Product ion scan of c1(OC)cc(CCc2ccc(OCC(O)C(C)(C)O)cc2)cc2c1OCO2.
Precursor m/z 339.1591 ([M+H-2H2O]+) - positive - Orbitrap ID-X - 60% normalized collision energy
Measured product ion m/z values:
- Major (> 30 %): 91.0540 [C7H7+] / 117.0697 [C9H9+] / 121.0645 [C8H9O+] / 165.0546 [C9H9O3+] / 172.0883 [C12H12O+] / 207.0655
- Moderate (5–30 %): 95.0488 [C6H7O+] / 119.0488 [C8H7O+] / 131.0489 [C9H7O+] / 158.0724 [C11H10O+] / 164.0466 [C9H8O3+] / 173.0963 [C12H13O+]
